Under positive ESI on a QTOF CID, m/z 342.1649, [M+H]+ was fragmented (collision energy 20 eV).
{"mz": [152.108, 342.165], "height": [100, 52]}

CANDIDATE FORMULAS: C16H21F6N (-0.6 ppm), C14H29FNO3PS (-4.0 ppm), C19H23N3OS (+4.2 ppm), C12H24FN3O7 (-6.5 ppm), C11H22F3N7S (-9.7 ppm); 43 CHNOPSFCl formulas within 10 ppm
FORMULA: C19H23N3OS
PRECURSOR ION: C19H24N3OS+
FRAGMENTS: 152.108 C9H14NO+
RDBE: 10
SMILES: C(=O)(Nc1nc(Cc2ccccc2)cs1)C1CCN(C2CC2)CC1
